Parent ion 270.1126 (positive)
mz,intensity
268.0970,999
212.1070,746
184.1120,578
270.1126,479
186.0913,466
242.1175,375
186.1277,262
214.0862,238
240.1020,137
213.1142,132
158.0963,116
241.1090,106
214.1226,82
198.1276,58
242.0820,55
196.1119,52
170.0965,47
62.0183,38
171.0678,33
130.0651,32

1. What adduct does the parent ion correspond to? [M+H]+
2. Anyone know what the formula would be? C16H15NO3
3. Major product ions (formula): 242.1175 C15H16NO2+, 241.1090 C15H15NO2+, 240.1020 C15H14NO2+, 214.0862 C13H12NO2+, 213.1142 C14H15NO+, 212.1070 C14H14NO+, 186.0913 C12H12NO+, 184.1120 C13H14N+
4. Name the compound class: Coumarins and derivatives
5. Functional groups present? aldehyde, aniline nitrogen, benzene ring
6. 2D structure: O=Cc1cc2cc3c4c(c2oc1=O)CCCN4CCC3
7. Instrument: Orbitrap ID-X
8. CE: 60% (normalized)
